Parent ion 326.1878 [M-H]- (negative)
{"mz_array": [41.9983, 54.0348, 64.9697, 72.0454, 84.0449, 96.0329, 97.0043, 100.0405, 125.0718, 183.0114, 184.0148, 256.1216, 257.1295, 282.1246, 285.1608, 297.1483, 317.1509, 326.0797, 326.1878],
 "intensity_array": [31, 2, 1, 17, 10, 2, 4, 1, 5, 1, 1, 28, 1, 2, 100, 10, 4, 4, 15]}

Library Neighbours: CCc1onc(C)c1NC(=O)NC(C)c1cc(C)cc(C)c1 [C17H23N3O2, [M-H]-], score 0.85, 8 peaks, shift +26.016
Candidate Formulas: C11H27ClFN7O (+0.3 ppm), C12H25N9S (-0.9 ppm), C10H27FN7O2P (+0.9 ppm), C19H25N3O2 (+1.2 ppm); 14 CHNOPSFCl formulas within 5 ppm
Formula: C19H25N3O2
Fragments: 297.1483 C17H19N3O2-, 285.1608 C17H21N2O2-, 256.1216 C15H16N2O2-, 125.0718 C6H9N2O-, 84.0449 C4H6NO-, 72.0454 C3H6NO-, 41.9983 CNO-
Diagnostic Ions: 41.9983 = cyanate
Groups: urea; benzene ring
Smiles: N(C(=O)NCC1CCc2ccccc2CC1)c1c(C)noc1CC
Instrument: Orbitrap ID-X, MSn scans merged into one pseudo-MS2
Collision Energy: NCE 15/20/40/60 merged
